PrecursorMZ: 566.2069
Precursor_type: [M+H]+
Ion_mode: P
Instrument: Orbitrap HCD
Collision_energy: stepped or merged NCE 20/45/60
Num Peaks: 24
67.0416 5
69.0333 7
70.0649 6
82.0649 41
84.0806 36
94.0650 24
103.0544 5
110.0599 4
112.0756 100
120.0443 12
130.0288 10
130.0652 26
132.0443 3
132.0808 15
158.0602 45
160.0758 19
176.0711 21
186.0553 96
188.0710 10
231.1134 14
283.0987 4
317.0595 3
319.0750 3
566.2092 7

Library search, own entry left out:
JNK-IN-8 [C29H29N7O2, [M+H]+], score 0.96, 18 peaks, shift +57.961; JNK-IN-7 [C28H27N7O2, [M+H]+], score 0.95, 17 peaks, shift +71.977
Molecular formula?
C31H28ClN7O2
Tentative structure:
CN(C)CC=CC(=O)Nc1cccc(C(=O)Nc2cccc(Nc3ncc(Cl)c(-c4c[nH]c5ccccc45)n3)c2)c1
Which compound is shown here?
THZ2
